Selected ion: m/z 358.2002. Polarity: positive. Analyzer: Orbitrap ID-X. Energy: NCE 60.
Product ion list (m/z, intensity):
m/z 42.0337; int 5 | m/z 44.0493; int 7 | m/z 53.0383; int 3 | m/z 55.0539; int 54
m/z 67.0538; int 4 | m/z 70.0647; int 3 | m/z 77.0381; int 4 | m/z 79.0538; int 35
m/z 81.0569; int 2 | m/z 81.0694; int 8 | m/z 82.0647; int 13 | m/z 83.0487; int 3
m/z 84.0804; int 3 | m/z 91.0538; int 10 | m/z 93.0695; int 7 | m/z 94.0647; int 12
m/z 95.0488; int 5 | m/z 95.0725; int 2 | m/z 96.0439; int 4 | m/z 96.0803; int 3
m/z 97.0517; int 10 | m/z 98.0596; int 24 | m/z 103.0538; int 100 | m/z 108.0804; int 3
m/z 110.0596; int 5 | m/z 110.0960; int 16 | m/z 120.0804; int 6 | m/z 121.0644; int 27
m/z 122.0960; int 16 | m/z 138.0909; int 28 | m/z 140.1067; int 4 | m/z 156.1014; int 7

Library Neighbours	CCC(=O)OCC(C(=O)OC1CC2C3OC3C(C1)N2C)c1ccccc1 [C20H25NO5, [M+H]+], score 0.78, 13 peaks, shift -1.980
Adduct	[M]+
Formula	C21H28NO4+
Diagnostic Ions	91.0538 = benzyl/tropylium
Class	Organic acids and derivatives > Hydroxy acids and derivatives > Beta hydroxy acids and derivatives
Smiles	C[N+]1(CC2CC2)C2CC(OC(=O)C(CO)c3ccccc3)CC1C1OC12
Name	cimetropium
